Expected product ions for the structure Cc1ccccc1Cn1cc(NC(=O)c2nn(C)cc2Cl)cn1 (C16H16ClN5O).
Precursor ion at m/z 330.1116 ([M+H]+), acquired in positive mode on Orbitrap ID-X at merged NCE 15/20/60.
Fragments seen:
79.054; 7 = C6H7+
103.054; 4 = C8H7+
105.069; 100 = C8H9+
143.000; 5 = C5H4ClN2O+
238.049; 7 = C9H9ClN5O+
330.112; 37 = C16H17ClN5O+
